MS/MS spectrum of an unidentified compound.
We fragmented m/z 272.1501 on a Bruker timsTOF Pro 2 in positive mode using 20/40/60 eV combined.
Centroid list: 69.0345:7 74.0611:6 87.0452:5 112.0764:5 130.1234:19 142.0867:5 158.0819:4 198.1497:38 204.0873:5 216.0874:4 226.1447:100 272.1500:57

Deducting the [M+H]+ adduct from the precursor gives 272.1501 - 1.0073 = 271.1428 Da.
13 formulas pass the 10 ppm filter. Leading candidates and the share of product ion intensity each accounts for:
C13H21NO5 +3.1 ppm, 91%
C11H23F2NO2S +3.9 ppm, 66%
C11H18FN5O2 -6.0 ppm, 15%
C12H22N3O2P -7.9 ppm, 34%
Given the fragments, C13H21NO5 is the most plausible formula (+3.1 ppm; RDBE 4).
Reading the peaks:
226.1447 C12H20NO3+, loss of formic acid (or H2O + CO) (CH2O2)
204.0873 C8H14NO5+, loss of C5H8
198.1497 C11H20NO2+, loss of C2H2O3
142.0867 C7H12NO2+, loss of C6H10O3
130.1234 C7H16NO+, loss of C6H6O4
112.0764 C6H10NO+, loss of C7H12O4
87.0452 C4H7O2+, loss of C9H15NO3
74.0611 C3H8NO+, loss of C10H14O4
69.0345 C4H5O+, loss of C9H17NO4
For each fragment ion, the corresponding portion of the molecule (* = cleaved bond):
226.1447 *C1CCC(C(=O)N2CCOC(C(C)C)C2)O1
204.0873 *OCCN(*)C(=O)C1CCC(C(=O)O)O1
198.1497 *CCC(*)C(=O)N1CCOC(C(C)C)C1
130.1234 *N1CCOC(C(C)C)C1
The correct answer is 5-[2-(propan-2-yl)morpholine-4-carbonyl]oxolane-2-carboxylic acid, C13H21NO5, SMILES CC(C)C1CN(C(=O)C2CCC(C(=O)O)O2)CCO1.
